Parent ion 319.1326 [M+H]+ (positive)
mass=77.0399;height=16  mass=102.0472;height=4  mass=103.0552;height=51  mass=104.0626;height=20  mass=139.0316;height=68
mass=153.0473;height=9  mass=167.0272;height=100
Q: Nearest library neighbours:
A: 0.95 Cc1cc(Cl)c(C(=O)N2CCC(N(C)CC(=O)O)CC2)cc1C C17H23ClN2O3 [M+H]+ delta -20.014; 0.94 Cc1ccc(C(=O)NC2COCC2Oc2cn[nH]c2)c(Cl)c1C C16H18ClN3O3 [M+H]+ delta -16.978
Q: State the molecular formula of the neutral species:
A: C16H19ClN4O
Q: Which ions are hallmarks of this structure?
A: 77.0399 = phenyl
Q: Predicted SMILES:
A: Cc1cc(Cl)c(C(=O)N2CCCC2Cn2ccnn2)cc1C
Q: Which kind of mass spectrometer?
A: Bruker timsTOF Pro 2
Q: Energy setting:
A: 60 eV
Q: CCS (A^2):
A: 175.5
